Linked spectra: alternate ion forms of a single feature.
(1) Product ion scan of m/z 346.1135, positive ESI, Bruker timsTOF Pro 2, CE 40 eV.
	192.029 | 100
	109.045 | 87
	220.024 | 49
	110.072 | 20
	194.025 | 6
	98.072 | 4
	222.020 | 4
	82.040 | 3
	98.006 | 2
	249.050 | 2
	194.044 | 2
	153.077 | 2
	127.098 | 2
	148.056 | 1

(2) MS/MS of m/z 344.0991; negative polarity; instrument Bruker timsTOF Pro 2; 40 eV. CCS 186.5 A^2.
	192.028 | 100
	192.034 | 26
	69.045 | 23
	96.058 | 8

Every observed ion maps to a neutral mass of 345.1062 from 346.1135 as [M+H]+, 345.1064 from 344.0991 as [M-H]-.
Which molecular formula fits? C16H16FN5OS. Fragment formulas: from the [M+H]+ precursor, 220.024 C11H7FNOS+, 192.029 C10H7FNS+, 110.072 C5H8N3+, 109.045 C7H6F+, 98.072 C4H8N3+. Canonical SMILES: CCn1cnnc1CNC(=O)c1cnc(Cc2ccc(F)cc2)s1.
